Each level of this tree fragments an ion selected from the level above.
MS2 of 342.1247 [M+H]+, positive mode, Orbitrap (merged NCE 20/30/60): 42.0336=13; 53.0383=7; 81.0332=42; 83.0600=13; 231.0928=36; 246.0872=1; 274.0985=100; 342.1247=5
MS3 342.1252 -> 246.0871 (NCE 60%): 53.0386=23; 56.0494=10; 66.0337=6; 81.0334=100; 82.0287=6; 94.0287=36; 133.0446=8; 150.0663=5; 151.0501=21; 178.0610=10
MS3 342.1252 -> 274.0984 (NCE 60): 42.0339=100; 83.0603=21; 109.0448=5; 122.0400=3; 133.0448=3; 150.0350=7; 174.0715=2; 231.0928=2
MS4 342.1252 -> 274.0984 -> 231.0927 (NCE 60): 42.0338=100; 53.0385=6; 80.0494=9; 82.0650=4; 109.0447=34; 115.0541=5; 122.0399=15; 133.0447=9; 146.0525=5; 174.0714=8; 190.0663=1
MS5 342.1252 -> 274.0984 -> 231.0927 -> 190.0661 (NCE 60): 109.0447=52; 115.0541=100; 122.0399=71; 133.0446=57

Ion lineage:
C18H17FN3O3+ -(C6H5F)-> C12H12N3O3+
C18H17FN3O3+ -(C4H4O)-> C14H13FN3O2+ -(CHNO)-> C13H12FN2O+ -(C2H3N)-> C11H9FNO+
- Neutral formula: C18H16FN3O3
- Write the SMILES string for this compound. CN1C(=O)NC(c2ccc(F)cc2)C2=C1CN(Cc1ccco1)C2=O
